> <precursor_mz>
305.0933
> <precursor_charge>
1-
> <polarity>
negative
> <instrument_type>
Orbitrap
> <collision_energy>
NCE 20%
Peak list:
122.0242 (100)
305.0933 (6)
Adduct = [M-H]-
Formula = C18H14N2O3
Fragments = 122.0242 C6H4NO2-
Smiles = O=C(COC(=O)c1cccnc1)Nc1ccc2ccccc2c1
Name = 2-(naphthalen-2-ylamino)-2-oxoethyl pyridine-3-carboxylate
